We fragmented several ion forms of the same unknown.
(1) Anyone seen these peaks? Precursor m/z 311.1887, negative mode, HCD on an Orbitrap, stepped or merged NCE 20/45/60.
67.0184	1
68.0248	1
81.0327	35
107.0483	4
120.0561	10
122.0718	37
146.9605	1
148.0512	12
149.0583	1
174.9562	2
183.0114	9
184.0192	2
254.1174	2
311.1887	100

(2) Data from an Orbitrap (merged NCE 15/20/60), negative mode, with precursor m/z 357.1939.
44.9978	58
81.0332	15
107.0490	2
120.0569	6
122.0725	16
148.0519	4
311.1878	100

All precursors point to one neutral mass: 312.1960 from 311.1887 as [M-H]-; 312.1957 from 357.1939 as [M+HCOO]-.
Formula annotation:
C18H24N4O
Annotate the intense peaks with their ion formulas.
from the [M+HCOO]- precursor, 311.1878 C18H23N4O-; 148.0519 C7H6N3O-; 122.0725 C6H8N3-; 120.0569 C6H6N3-; 81.0332 C3H3N3-
SMILES:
c1(C(CC(C)C)NC(=O)C2CCn3ncnc3C2)ccccc1
